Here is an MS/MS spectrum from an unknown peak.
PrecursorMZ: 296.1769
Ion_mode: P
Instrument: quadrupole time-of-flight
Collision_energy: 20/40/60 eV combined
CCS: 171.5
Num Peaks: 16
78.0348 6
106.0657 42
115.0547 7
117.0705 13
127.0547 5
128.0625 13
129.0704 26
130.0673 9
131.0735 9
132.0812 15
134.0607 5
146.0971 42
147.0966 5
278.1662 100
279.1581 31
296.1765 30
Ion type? [M+H]+. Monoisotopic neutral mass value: 295.1685. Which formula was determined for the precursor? C18H22N3O+. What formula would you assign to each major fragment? 278.1662 C18H20N3+; 146.0971 C10H12N+; 106.0657 C7H8N+. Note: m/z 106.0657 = C7H8N+. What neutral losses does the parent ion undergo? H2O (water) to 278.1662. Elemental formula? C18H21N3O. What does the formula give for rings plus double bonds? 10. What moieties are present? amide; secondary amine; benzene ring; pyridine. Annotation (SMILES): CCc1cccnc1C(=O)NCC1NCCc2ccccc21.
